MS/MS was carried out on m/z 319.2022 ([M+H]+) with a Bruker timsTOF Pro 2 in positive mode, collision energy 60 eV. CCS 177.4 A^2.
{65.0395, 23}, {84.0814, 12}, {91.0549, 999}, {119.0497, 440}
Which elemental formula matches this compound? C18H26N2O3. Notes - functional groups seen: amide; methoxy; benzene ring; piperidine. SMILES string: C1CC(NC(=O)c2ccccc2C)CCN1C(=O)CC(C)OC.
